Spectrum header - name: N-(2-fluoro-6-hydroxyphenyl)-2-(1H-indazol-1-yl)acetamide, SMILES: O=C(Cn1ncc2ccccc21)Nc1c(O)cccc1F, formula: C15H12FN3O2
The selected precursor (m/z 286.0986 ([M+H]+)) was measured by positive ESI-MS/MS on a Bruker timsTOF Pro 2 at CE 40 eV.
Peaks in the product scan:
> 30 %: 103.054 131.061 [C8H7N2+]. 5–30 %: 77.039 [C6H5+] 104.051 150.035 [C8H5FNO+]. ≤ 5 %: 119.060 [C7H7N2+] 140.051 [C7H7FNO+].
CCS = 161.7
